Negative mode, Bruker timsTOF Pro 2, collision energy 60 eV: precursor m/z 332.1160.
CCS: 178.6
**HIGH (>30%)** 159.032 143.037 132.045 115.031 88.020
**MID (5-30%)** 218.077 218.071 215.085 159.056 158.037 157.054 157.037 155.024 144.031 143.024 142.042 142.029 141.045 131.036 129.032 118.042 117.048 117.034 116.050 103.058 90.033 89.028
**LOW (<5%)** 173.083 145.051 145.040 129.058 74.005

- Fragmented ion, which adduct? [M-H]-
- Formulas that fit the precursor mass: C13H18F3N5S (-0.7 ppm), C14H24Cl2F3N (-1.5 ppm), C18H15N5O2 (+2.1 ppm), C13H21FN3O4P (-6.3 ppm), C12H20ClN5O4 (+8.7 ppm); 57 CHNOPSFCl formulas within 10 ppm
- Molecular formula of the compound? C18H15N5O2
- Annotate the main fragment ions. 159.056 C9H7N2O-; 159.032 C7H3N4O-; 143.037 C7H3N4-; 142.029 C9H4NO-; 141.045 C9H5N2-; 131.036 C6H3N4-; 118.042 C6H4N3-; 116.050 C8H6N-
- Calc. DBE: 14
- Structure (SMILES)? CCc1onc(-c2ccccc2)c1C(=O)Nc1ccc2[nH]nnc2c1
